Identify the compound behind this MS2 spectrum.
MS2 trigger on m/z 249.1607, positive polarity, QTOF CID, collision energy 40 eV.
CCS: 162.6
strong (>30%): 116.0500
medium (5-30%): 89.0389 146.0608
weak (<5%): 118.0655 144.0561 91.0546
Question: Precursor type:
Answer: [M+H]+
Question: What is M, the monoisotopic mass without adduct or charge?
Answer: 248.1525
Question: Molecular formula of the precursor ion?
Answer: C14H21N2O2+
Question: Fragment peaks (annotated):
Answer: 146.0608 C9H8NO+; 118.0655 C8H8N+; 116.0500 C8H6N+; 89.0389 C7H5+
Question: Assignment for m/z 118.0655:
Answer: C8H8N+
Question: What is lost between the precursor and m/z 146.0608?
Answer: C5H13NO
Question: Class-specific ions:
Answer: 91.0546 = benzyl/tropylium
Question: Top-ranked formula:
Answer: C14H20N2O2
Question: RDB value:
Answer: 6
Question: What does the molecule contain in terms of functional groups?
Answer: alcohol; methoxy; secondary amine; nitrile; benzene ring
Question: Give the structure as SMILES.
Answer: COc1cc(C#N)ccc1CNC(CO)C(C)C
